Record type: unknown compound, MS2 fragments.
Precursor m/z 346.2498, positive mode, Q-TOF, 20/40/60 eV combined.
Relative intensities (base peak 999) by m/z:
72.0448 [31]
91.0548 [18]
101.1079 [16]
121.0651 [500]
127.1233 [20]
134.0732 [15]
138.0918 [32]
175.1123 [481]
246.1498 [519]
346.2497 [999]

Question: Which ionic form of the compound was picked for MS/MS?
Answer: [M+H]+
Question: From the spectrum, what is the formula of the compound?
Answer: C20H31N3O2
Question: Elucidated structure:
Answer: c1(C2(C(=O)NCCN3CCN(C)CC3)CCCC2)ccc(OC)cc1
